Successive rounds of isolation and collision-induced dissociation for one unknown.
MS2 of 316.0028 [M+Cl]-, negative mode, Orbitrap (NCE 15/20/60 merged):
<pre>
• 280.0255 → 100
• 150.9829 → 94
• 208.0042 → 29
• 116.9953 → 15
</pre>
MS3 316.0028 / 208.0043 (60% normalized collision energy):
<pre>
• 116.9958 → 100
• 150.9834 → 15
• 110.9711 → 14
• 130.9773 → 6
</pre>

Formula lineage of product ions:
C10H10ClF3NO3S-, minus ClFH6O3 gives C10H4F2NS-
Which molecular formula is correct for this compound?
C10H10F3NO3S
Best-matching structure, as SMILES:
CN(CCC(=O)O)C(=O)c1ccsc1C(F)(F)F
